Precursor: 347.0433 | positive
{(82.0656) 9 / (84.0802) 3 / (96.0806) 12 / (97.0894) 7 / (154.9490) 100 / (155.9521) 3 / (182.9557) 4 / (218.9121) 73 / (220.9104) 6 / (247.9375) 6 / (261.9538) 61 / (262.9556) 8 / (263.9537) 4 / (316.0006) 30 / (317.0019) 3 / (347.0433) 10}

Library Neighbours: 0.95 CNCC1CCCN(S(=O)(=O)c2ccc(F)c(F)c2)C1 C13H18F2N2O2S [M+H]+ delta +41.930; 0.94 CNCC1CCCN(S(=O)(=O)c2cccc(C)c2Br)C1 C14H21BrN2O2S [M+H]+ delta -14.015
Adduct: [M+H]+
Formula: C13H19BrN2O2S
Fragments: 316.0006 C12H15BrNO2S+; 261.9538 C8H9BrNO2S+; 218.9121 C6H4BrO2S+; 154.9490 C6H4Br+; 96.0806 C6H10N+
Diagnostic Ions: 84.0802 = tetrahydropyridinium (piperidine type)
Groups: secondary amine; sulfonamide; benzene ring; piperidine; aryl bromide
Smiles: c1ccc(Br)cc1S(=O)(=O)N1CCCC(CNC)C1
Instrument: Bruker timsTOF Pro 2
Collision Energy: 40 eV
Ccs: 170.6
